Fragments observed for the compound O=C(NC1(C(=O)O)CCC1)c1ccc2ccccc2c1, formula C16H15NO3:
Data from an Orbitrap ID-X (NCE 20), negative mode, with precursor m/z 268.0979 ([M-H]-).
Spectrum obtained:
mz,intensity,formula
96.0449,6,C5H6NO-
196.0759,61,C13H10NO-
224.1073,51,C15H14NO-
240.0659,13,C14H10NO3-
268.0971,100,C16H14NO3-
